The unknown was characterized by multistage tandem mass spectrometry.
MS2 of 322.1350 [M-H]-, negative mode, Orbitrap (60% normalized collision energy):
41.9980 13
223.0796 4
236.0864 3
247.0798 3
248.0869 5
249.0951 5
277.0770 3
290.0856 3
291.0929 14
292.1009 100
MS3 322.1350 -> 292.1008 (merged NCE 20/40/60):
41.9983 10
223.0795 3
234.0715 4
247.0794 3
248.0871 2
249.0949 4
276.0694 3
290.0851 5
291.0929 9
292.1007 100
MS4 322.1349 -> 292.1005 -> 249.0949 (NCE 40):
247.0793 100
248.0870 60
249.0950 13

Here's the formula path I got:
C19H17FN3O- -(CH4N)-> C18H13FN2O- -(CHNO)-> C17H12FN-
Top-ranked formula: C19H18FN3O. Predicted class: Organoheterocyclic compounds > Indoles and derivatives > Indoles. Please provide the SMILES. CNCc1ccc(-c2[nH]c3cc(F)cc4c3c2CCNC4=O)cc1. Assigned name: Rucaparib.
